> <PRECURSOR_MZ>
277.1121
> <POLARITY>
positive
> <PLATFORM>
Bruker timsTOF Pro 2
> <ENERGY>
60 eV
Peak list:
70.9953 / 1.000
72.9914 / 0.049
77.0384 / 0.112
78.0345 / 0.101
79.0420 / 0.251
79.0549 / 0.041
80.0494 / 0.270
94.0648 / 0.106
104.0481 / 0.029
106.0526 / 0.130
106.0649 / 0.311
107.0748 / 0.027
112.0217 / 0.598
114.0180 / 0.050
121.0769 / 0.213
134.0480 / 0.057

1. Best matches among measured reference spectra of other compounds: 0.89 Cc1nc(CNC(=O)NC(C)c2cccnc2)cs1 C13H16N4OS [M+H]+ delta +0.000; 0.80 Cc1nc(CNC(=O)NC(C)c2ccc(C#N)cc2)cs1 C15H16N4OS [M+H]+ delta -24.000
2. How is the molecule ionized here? [M+H]+
3. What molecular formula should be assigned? C13H16N4OS
4. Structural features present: urea, pyridine, thiazole
5. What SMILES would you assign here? Cc1nc(CNC(=O)NC(C)c2ccncc2)cs1
